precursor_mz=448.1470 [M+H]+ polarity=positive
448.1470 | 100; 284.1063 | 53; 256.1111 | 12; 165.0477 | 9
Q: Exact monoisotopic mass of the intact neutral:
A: 447.1399
Q: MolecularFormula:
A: C20H25N5O3S2
Q: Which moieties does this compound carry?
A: amide; sulfonamide; benzene ring; piperidine; imidazole; thiazole
Q: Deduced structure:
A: Cc1ccc2nc(NC(=O)C3CCN(S(=O)(=O)c4cn(C(C)C)cn4)CC3)sc2c1
Q: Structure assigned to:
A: N-(6-METHYL-1,3-BENZOTHIAZOL-2-YL)-1-{[1-(PROPAN-2-YL)-1H-IMIDAZOL-4-YL]SULFONYL}PIPERIDINE-4-CARBOXAMIDE
Q: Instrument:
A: Orbitrap ID-X
Q: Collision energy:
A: 20% (normalized)
